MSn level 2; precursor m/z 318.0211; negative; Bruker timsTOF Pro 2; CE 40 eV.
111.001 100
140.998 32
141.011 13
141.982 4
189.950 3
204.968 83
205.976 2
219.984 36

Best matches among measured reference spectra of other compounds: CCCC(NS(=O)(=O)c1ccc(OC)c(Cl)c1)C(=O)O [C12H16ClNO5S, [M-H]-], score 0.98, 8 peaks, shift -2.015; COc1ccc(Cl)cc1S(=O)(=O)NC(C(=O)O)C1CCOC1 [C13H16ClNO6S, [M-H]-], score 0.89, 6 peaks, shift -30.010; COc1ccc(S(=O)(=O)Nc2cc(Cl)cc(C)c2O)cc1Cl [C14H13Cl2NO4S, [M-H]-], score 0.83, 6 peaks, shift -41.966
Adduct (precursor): [M-H]-
Assigned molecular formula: C12H14ClNO5S
Index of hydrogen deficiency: 6
Functional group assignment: carboxylic acid, methoxy, sulfonamide, benzene ring, aryl chloride
Any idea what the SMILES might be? C=CCC(NS(=O)(=O)c1ccc(OC)c(Cl)c1)C(=O)O
Name: 2-(3-chloro-4-methoxybenzenesulfonamido)pent-4-enoic acid
